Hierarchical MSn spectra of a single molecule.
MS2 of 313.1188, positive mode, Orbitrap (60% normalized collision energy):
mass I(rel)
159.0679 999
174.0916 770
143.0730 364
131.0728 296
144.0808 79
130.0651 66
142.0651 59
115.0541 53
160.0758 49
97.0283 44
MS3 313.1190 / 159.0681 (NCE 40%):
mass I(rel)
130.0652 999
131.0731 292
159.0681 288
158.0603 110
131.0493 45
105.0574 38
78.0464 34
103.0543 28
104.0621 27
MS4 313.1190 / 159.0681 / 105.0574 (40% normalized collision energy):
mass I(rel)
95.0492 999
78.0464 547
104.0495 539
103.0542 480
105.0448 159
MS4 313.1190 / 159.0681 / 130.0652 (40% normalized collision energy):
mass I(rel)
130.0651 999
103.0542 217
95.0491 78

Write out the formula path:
C17H17N2O4+, minus C7H8NO3 gives C10H9NO+, minus C3H2O gives C7H7N+
C17H17N2O4+, minus C7H8NO3 gives C10H9NO+, minus CHO gives C9H8N+
Question: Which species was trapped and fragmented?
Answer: [M+H]+
Question: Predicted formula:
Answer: C17H16N2O4
Question: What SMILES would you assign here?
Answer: COc1ccc2[nH]cc(CCNC(=O)c3cc(=O)cco3)c2c1
Question: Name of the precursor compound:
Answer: Piromelatine
